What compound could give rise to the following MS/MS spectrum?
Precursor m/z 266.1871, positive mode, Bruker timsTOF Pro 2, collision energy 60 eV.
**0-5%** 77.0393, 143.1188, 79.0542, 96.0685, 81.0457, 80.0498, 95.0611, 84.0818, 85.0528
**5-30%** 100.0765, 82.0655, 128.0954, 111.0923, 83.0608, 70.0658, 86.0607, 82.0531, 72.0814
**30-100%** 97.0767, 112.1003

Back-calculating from [M+H]+, 266.1871 - 1.0073 yields a neutral mass of 265.1798 Da.
10 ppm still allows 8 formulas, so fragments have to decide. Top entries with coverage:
C7H23N9S +0.4 ppm, 80%
C11H24FN3O3 -1.3 ppm, 49%
C14H23N3O2 +3.0 ppm, 99%
C7H20FN9O +8.8 ppm, 97%
Note: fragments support C14H23N3O2 best. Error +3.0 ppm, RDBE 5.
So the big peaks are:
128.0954 C6H12N2O+, loss of C8H12NO
112.1003 C6H12N2+, loss of C8H12NO2
100.0765 C5H10NO+, loss of C9H14N2O
97.0767 C5H9N2+, loss of C9H15NO2
82.0655 C5H8N+, loss of C9H16N2O2
The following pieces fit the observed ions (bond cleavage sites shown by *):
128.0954 *N1CCN(C)C(CO)C1
97.0767 *C1CN(*)CCN1C
The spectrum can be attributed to {1-methyl-4-[(4,5,6,7-tetrahydro-1,2-benzoxazol-3-yl)methyl]piperazin-2-yl}methanol, C14H23N3O2, CN1CCN(Cc2noc3c2CCCC3)CC1CO.
Positional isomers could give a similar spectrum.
